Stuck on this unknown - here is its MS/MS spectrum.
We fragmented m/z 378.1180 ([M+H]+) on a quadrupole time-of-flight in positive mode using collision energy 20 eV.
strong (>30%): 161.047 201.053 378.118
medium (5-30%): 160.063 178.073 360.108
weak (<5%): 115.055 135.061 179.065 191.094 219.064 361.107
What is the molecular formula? C17H14F3N5O2. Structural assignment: n1nn(C)c2nccc(C(=O)NC3(c4ccc(OC(F)(F)F)cc4)CC3)c12. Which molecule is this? 3-methyl-N-{1-[4-(trifluoromethoxy)phenyl]cyclopropyl}-3H-[1,2,3]triazolo[4,5-b]pyridine-7-carboxamide.
